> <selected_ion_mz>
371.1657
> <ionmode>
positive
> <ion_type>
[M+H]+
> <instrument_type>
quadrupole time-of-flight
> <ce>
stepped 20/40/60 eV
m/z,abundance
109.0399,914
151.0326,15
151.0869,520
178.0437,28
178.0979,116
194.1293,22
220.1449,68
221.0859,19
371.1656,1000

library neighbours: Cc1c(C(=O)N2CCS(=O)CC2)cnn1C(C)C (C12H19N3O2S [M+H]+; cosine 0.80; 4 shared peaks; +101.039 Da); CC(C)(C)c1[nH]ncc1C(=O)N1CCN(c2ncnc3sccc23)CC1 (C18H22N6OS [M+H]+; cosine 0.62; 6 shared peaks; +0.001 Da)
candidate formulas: C16H29Cl2FN2O2 (-1.6 ppm), C18H22N6OS (+2.3 ppm), C11H24F5N4O2P (+7.3 ppm), C17H21F3N4O2 (-8.7 ppm); 82 CHNOPSFCl formulas within 10 ppm
formula: C18H22N6OS
fragments: 220.1449 C12H18N3O+; 178.0979 C9H12N3O+; 151.0869 C8H11N2O+; 109.0399 C5H5N2O+
smiles: Cc1cc(C(=O)N2CCN(c3ncnc4ccsc34)CC2)nn1C(C)C
